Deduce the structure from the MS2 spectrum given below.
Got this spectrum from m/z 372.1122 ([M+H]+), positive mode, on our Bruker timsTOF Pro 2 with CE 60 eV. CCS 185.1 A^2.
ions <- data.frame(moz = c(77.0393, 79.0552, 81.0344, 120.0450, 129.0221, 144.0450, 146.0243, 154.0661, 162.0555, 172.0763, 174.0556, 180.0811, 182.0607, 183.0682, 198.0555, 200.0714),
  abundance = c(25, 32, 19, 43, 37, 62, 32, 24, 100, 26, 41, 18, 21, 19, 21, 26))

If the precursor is [M+H]+, then M = 372.1122 - 1.0073 = 371.1049 Da.
We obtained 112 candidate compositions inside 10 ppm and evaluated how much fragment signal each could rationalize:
C17H17N5O3S -0.8 ppm, 100%
C15H11F2N9O -1.5 ppm, 100%
C17H14F5N3O -2.1 ppm, 100%
C14H15F2N5O5 +2.2 ppm, 100%
C19H18ClN3O3 +3.4 ppm, 100%
No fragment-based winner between C19H18ClN3O3 and C17H17N5O3S; C19H18ClN3O3 is assigned (+3.4 ppm, RDBE 12).
Reading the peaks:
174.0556 C10H8NO2+, loss of C9H11ClN2O
162.0555 C9H8NO2+, loss of C10H11ClN2O
146.0243 C8H4NO2+, loss of C11H15ClN2O
144.0450 C9H6NO+, loss of C10H13ClN2O2
129.0221 C5H6ClN2+, loss of C14H13NO3
120.0450 C7H6NO+, loss of C12H13ClN2O2
79.0552 C6H7+, loss of C13H12ClN3O3
Annotation: O=C(Nc1ccc(Cl)cn1)c1ccccc1NC(=O)C1CC2CCC1O2, C19H18ClN3O3
